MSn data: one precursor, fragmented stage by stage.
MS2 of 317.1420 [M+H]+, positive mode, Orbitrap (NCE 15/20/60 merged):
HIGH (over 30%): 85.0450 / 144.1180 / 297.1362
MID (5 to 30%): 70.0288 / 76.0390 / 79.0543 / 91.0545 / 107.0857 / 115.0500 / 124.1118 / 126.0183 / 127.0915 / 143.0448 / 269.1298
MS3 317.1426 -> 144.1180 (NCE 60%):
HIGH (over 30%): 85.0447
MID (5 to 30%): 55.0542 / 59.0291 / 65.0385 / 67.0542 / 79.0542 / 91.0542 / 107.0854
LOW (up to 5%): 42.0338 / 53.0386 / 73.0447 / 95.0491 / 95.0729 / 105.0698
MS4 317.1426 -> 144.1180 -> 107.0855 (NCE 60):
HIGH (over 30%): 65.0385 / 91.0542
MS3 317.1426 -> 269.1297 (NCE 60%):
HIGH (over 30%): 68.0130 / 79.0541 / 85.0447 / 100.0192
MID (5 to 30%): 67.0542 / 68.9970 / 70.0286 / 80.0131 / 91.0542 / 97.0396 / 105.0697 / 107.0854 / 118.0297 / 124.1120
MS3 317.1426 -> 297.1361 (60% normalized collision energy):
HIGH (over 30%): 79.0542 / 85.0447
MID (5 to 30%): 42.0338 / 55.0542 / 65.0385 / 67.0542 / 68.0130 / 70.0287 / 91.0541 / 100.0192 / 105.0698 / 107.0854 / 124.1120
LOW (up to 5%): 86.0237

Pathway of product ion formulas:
C13H19F2N4O3+ -(C5H4FN3O3)-> C8H15FN+ -(FH4N)-> C8H11+
C13H19F2N4O3+ -(FHN2)-> C13H18FN2O3+
C13H19F2N4O3+ -(FH)-> C13H18FN4O3+
Question: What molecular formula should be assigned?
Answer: C13H18F2N4O3
Question: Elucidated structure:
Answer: CC(NC(=O)c1cn(CC(=O)O)nn1)C1CCC(F)(F)CC1
